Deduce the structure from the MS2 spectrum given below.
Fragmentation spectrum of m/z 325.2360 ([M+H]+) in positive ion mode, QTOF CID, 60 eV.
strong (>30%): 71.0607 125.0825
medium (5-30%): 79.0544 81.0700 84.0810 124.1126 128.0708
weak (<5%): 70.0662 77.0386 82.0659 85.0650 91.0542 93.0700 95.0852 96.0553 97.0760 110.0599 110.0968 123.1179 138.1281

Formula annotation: C15H28N6O2. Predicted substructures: alcohol, aniline nitrogen, urea, pyrrolidine. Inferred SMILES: CC(C)CC1(CO)CCCN1C(=O)NCc1nnc(N(C)C)[nH]1.
